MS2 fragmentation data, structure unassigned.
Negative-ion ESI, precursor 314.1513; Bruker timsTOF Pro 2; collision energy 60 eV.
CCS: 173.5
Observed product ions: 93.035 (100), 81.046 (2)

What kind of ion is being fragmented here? [M-H]-. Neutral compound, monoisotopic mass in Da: 315.1583. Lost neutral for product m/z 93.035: C11H15N3O2. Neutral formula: C17H21N3O3. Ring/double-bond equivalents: 9. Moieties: carboxylic acid, tertiary amine, benzene ring, piperidine, pyrazole. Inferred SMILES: O=C(O)c1ccccc1OCCN1CCCC(c2ccn[nH]2)C1.
